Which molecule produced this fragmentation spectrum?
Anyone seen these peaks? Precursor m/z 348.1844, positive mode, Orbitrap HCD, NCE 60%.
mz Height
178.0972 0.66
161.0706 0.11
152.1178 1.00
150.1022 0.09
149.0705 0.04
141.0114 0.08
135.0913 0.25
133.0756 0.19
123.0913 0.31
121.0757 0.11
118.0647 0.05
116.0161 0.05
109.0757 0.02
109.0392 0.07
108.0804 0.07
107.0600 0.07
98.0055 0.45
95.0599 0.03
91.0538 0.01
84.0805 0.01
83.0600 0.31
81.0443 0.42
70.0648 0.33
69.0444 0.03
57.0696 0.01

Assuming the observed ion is [M+H]+, M is 348.1844 - 1.0073 = 347.1771 Da.
Of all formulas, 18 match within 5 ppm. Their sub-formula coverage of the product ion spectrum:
C19H26ClN3O +2.0 ppm, 88%
C17H25N5OS -2.5 ppm, 100%
C18H26N3O2P +2.5 ppm, 88%
C17H22FN5O2 +3.9 ppm, 88%
For C17H25N5OS, m/z 98.0055 corresponds to C4H4NS+; C19H26ClN3O offers no such fragment.
C17H25N5OS (-2.5 ppm, RDBE 8) gives the best fit to the product ions.
Interpreting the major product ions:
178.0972 C9H12N3O+, loss of C8H14N2S
152.1178 C8H14N3+, loss of C9H12N2OS
135.0913 C8H11N2+, loss of C9H15N3OS
133.0756 C8H9N2+, loss of C9H17N3OS
123.0913 C7H11N2+, loss of C10H15N3OS
98.0055 C4H4NS+, loss of C13H22N4O
83.0600 C4H7N2+, loss of C13H19N3OS
81.0443 C4H5N2+, loss of C13H21N3OS
70.0648 C4H8N+, loss of C13H18N4OS
Matched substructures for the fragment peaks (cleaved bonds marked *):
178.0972 *C(=O)N1CCCC(c2cncn2*)C1
152.1178 *N1CCCC(c2cncn2*)C1
135.0913 *C(*)c1cncn1C(C)(C)C
133.0756 *C(*)c1cncn1C(C)(C)C
Our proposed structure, CC(C)(C)n1cncc1C1CCCN(C(=O)NCc2nccs2)C1, matches the formula C17H25N5OS.
